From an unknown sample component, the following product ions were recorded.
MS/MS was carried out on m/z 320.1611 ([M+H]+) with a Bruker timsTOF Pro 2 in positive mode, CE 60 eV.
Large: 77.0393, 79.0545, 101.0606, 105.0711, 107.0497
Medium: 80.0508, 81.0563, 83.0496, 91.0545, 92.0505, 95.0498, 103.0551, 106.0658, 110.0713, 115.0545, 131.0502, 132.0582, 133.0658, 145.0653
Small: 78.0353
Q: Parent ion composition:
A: C16H22N3O4+
Q: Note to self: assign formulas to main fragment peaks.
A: 107.0497 C7H7O+; 105.0711 C8H9+; 101.0606 C5H9O2+; 79.0545 C6H7+; 77.0393 C6H5+
Q: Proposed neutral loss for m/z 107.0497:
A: C9H15N3O3
Q: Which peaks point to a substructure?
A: 91.0545 = benzyl/tropylium, 77.0393 = phenyl
Q: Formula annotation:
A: C16H21N3O4
Q: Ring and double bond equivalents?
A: 8
Q: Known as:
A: 3-[(4-{[3-(hydroxymethyl)phenoxy]methyl}-1H-1,2,3-triazol-1-yl)methyl]oxan-3-ol
Q: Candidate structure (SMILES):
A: OCc1cccc(OCc2cn(CC3(O)CCCOC3)nn2)c1
